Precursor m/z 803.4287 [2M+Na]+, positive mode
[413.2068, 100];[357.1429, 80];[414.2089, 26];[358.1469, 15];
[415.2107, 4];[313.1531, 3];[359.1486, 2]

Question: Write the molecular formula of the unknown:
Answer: C21H30N2O5
Question: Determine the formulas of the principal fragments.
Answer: 357.1429 C17H22N2NaO5+; 313.1531 C16H22N2NaO3+
Question: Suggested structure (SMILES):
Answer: CC1CCN(C(=O)C(C)OC(=O)c2cccc(NC(=O)OC(C)(C)C)c2)CC1
Question: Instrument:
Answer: Bruker timsTOF Pro 2
Question: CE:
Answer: 20/40/60 eV combined
Question: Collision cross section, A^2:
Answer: 273.2
